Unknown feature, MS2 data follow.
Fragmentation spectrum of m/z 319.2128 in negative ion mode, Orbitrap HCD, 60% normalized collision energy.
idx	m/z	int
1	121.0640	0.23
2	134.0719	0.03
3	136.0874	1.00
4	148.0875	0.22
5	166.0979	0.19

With [M-H]- as the ion type, we get M = 319.2128 + 1.0073 = 320.2201.
5 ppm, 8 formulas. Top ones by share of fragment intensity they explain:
C10H25FN10O +1.2 ppm, 85%
C17H28N4O2 -3.6 ppm, 100%
C13H24N10 +4.8 ppm, 89%
Of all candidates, C17H28N4O2 explains the product ions best (-3.6 ppm, RDBE 6).
Fragment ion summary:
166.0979 C8H12N3O-, loss of C9H15NO
148.0875 C8H10N3-, loss of C9H17NO2
136.0874 C7H10N3-, loss of C10H17NO2
134.0719 C7H8N3-, loss of C10H19NO2
121.0640 C6H7N3-, loss of C11H20NO2
The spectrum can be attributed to N-(3-cyclopentylpropyl)-2-[5-(oxan-4-yl)-4H-1,2,4-triazol-3-yl]acetamide, C17H28N4O2, O=C(Cc1nc(C2CCOCC2)n[nH]1)NCCCC1CCCC1.
